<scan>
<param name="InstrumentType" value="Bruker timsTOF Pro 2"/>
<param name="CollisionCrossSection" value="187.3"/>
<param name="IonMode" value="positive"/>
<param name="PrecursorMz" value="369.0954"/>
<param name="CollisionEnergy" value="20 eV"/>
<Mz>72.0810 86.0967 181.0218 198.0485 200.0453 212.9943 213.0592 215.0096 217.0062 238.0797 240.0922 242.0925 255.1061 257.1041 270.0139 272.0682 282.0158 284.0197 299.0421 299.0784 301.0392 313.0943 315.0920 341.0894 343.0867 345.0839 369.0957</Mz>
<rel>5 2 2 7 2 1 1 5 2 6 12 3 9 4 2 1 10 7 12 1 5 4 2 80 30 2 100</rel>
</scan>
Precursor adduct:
[M+H]+
MolecularFormula:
C16H18ClFN4OS
Assigned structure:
Clc1ccc(C2C(NC(=O)c3csnn3)CCN2C(C)C)cc1F
